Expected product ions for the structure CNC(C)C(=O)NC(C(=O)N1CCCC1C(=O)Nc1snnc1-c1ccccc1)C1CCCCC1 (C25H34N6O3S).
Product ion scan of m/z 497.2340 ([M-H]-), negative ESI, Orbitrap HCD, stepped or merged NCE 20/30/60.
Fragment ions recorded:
147.0146,100|148.0226,4|176.0286,49 C8H6N3S-|216.0356,8|245.0748,9 C13H13N2OS-|273.0810,29 C13H13N4OS-|469.2259,4|497.2324,88 C25H33N6O3S-
